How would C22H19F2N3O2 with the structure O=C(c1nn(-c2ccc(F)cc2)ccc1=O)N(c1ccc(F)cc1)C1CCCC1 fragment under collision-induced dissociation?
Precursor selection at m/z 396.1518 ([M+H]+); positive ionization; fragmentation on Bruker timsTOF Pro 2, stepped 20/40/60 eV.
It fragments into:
HIGH: 189.0468, 217.0416, 310.0798, 328.0908, 396.1525 | MID: 95.0293, 134.0406, 141.0451, 147.0359, 160.0439, 161.0514 | LOW: 107.0295
CCS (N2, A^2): 186.0
